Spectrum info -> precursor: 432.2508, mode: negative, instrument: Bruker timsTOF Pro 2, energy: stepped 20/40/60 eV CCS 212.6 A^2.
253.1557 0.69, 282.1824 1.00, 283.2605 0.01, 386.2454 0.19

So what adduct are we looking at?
[M+HCOO]-
Provide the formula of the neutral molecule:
C22H33N3O3
Formula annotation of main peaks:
386.2454 C22H32N3O3-; 282.1824 C14H24N3O3-; 253.1557 C13H21N2O3-
Functional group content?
amide; lactam; tertiary amine; benzene ring; morpholine
Proposed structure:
CC1CN(CCCNC(=O)C2CC(=O)N(CCc3ccccc3)C2)CC(C)O1
